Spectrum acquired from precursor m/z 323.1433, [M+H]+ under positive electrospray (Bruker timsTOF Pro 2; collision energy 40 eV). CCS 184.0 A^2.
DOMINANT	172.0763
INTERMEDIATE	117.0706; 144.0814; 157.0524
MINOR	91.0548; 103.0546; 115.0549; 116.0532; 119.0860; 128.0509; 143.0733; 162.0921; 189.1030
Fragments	172.0763 C11H10NO+, 157.0524 C10H7NO+, 144.0814 C10H10N+, 117.0706 C9H9+, 115.0549 C9H7+
Formula	C16H22N2O3S
Smiles	CC(C)(CS(C)(=O)=O)NC(=O)c1ccc(C(C)(C)C#N)cc1
